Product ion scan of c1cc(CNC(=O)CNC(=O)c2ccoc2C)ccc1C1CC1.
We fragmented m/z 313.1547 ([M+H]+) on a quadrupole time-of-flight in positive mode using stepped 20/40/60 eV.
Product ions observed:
S, over 30%: 109.0288, 131.0861
M, 5 to 30%: 91.0545, 115.0548, 116.0624, 166.0505
W, up to 5%: 129.0704, 138.0553
Ion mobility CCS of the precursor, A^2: 250.7
